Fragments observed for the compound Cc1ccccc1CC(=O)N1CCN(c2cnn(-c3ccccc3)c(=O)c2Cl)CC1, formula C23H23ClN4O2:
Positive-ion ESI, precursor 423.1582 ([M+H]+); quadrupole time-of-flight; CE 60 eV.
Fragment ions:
105.071  999 <C8H9+>
248.059  261 <C12H11ClN3O+>
77.040  202 <C6H5+>
220.040  165
234.044  117 <C11H9ClN3O+>
172.078  116 <C11H10NO+>
291.102  100 <C14H16ClN4O+>
92.051  83 <C6H6N+>
103.055  79 <C8H7+>
131.087  74
79.055  73 <C6H7+>
202.124  71 <C13H16NO+>
198.044  60 <C8H9ClN3O+>
155.001  51 <C6H4ClN2O+>
207.033  46 <C10H8ClN2O+>
127.991  44
222.044  42 <C10H9ClN3O+>
255.125  29 <C14H15N4O+>
158.097  27 <C11H12N+>
205.017  25 <C10H6ClN2O+>
